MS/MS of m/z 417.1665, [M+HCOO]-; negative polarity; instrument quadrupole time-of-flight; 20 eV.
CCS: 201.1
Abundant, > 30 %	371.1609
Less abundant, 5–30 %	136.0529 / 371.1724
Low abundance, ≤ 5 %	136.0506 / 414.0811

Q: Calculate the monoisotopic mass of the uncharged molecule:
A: 372.1685
Q: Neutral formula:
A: C20H24N2O5
Q: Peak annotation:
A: 371.1609 C20H23N2O5-; 136.0529 C8H8O2-
Q: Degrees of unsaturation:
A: 10
Q: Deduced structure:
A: COc1ccc(CC(=O)NC2CCN(C(=O)c3ccoc3)CC2)cc1OC
